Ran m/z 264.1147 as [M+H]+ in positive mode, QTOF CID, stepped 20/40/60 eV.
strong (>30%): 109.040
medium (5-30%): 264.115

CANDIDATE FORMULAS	C13H14FN3O2 (+1.6 ppm), C10H18ClF4N (+3.9 ppm), C11H19FNO3P (-4.7 ppm), C8H15ClFN7 (+4.8 ppm); 15 CHNOPSFCl formulas within 10 ppm
FORMULA	C13H14FN3O2
FRAGMENTS	109.040 C5H5N2O+
SMILES	COc1ccc(N(C)C(=O)c2cc(C)n[nH]2)cc1F
